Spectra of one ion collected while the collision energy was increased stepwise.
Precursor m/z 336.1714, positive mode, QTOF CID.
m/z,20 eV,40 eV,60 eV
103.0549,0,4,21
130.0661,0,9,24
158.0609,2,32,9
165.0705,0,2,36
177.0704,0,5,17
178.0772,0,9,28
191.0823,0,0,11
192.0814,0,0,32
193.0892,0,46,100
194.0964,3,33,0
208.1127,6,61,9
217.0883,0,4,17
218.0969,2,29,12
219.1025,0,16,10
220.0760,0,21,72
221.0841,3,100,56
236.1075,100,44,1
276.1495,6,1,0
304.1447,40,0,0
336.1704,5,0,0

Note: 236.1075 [C16H14NO+] is the top peak at low CE, replaced by 193.0892 [C14H11N+] once the energy is high.
ADDUCT: [M+H]+
FRAGMENTS: 304.1447 C19H18N3O+; 236.1075 C16H14NO+; 221.0841 C15H11NO+; 220.0760 C15H10NO+; 218.0969 C16H12N+; 217.0883 C16H11N+; 208.1127 C15H14N+; 194.0964 C14H12N+
FORMULA: C20H21N3O2
NAME: 2-methoxy-2-phenyl-N-{3-[(1H-pyrazol-1-yl)methyl]phenyl}propanamide
SMILES: O(C)C(C)(C(=O)Nc1cccc(Cn2cccn2)c1)c1ccccc1
